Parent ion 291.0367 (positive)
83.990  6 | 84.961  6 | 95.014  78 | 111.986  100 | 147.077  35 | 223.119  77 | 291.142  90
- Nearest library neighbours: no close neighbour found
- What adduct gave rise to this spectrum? [M+H-H2O]+
- What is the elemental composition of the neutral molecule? C14H13ClN2O2S
- Library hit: N-[2-(4-chlorophenyl)oxolan-3-yl]-1,3-thiazole-4-carboxamide
- Assigned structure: O=C(NC1CCOC1c1ccc(Cl)cc1)c1cscn1
- Instrument: Bruker timsTOF Pro 2
- Which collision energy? stepped 20/40/60 eV
- Collision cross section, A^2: 169.4
